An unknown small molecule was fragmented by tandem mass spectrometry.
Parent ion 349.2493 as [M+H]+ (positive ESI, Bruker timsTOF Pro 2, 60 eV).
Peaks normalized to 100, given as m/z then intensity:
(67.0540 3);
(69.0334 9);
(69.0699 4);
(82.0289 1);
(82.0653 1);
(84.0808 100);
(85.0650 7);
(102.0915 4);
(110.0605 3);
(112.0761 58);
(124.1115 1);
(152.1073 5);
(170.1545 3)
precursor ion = C20H33N2O3+
fragments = 152.1073 C9H14NO+; 112.0761 C6H10NO+; 85.0650 C5H9O+; 84.0808 C5H10N+; 69.0334 C4H5O+
formula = C20H32N2O3
rdbe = 6
smiles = O=C(C1CC1)N1CCCC(C(=O)N(CC2CCCO2)C2CCCC2)C1
